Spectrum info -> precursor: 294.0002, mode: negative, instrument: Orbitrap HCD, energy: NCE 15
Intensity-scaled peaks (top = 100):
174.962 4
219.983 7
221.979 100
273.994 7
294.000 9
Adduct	[M-H]-
Formula	C10H11ClFNO4S
Smiles	c1cc(Cl)cc(F)c1S(=O)(=O)N(C)CCC(=O)O
